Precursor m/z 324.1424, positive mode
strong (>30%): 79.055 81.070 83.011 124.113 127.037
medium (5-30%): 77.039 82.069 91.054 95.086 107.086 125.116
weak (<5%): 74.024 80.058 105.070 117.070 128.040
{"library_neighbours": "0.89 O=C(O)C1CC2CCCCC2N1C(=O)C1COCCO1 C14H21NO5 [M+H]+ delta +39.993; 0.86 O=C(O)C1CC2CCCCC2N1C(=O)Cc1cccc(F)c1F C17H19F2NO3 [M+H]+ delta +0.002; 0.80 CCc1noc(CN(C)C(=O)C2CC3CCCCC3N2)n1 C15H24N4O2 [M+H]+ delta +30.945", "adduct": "[M+H]+", "formula": "C14H20F3NO4", "smiles": "CC(OCC(F)(F)F)C(=O)N1C(C(=O)O)CC2CCCCC21", "instrument": "Bruker timsTOF Pro 2", "collision_energy": "60 eV", "ccs": "165.9"}
